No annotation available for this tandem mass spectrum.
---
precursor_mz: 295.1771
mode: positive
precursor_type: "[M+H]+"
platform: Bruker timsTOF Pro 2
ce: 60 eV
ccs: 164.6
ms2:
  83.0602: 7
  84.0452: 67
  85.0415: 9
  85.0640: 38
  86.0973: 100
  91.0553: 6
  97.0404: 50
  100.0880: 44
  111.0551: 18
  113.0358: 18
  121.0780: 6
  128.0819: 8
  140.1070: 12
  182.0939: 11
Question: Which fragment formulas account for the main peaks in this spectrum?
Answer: 100.0880 C4H10N3+, 97.0404 C4H5N2O+, 86.0973 C5H12N+, 85.0640 C5H9O+, 84.0452 C4H6NO+
Question: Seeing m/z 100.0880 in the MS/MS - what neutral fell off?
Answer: C10H13NO3
Question: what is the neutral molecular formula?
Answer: C14H22N4O3
Question: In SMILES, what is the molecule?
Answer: N1(CC(C)C)CC(C(=O)N(C)CCc2ncon2)CC1=O
